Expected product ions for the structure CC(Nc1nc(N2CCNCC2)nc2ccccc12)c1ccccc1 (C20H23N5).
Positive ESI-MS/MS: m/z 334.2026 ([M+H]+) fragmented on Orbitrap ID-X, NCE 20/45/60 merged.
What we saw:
70.065	14	C4H8N+
79.054	5	C6H7+
105.070	77	C8H9+
145.076	4
161.082	31
187.098	100	C10H11N4+
230.141	30	C12H16N5+
334.203	100	C20H24N5+
